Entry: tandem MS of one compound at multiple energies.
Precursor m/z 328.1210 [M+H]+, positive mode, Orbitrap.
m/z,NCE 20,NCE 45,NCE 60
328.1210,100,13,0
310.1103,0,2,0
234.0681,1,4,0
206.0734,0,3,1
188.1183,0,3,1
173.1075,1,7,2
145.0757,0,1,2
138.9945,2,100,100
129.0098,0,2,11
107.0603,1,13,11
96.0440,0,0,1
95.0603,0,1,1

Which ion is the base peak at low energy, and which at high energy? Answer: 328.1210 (C18H19ClN3O+) and 138.9945 (C7H4ClO+), respectively.
Q: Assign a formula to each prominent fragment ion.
138.9945 C7H4ClO+; 107.0603 C6H7N2+
Molecular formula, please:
C18H18ClN3O
Library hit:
2-[1-(3-chlorobenzoyl)-octahydropyrrolo[3,4-b]pyrrol-5-yl]pyridine
SMILES:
O=C(c1cccc(Cl)c1)N1CCC2CN(c3ccccn3)CC21
